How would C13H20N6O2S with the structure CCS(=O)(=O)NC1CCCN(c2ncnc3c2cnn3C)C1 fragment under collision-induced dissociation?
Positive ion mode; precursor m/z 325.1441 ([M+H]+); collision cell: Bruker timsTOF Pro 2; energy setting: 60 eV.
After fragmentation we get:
Peak m/z,Int.,label
133.051,100,C6H5N4+
134.059,36,
135.066,12,C6H7N4+
148.073,22,
150.078,16,C6H8N5+
161.082,13,C8H9N4+
162.078,100,C7H8N5+
174.078,58,C8H8N5+
175.085,18,
176.093,15,C8H10N5+
188.093,98,C9H10N5+
216.125,17,C11H14N5+
